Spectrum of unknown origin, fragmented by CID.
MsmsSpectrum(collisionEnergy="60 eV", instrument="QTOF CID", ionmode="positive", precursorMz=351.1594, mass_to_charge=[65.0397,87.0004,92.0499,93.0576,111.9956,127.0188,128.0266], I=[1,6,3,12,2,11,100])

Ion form [M+H]+; neutral M computed as 351.1594 - 1.0073 = 350.1521.
Of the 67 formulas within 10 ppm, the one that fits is C17H23ClN4O2 (+3.3 ppm, RDBE 8).
Proposed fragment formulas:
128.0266 C6H7ClN+, loss of C11H17N3O2
93.0576 C6H7N+, loss of C11H17ClN3O2
92.0499 C6H6N+, loss of C11H18ClN3O2
ID: CCn1ccnc1C1OCCC1C(=O)N(C)Cc1cc(Cl)cn1C  FORMULA: C17H23ClN4O2
